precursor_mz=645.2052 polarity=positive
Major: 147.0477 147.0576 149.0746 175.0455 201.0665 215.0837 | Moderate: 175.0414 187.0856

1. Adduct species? [2M+H]+
2. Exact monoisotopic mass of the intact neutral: 322.0987
3. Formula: C15H18N2O4S
4. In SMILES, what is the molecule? CS(=O)(=O)CC1(CC(=O)N2CC(=O)Nc3ccccc32)CC1
5. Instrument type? Bruker timsTOF Pro 2
6. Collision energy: 60 eV
7. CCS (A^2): 232.6
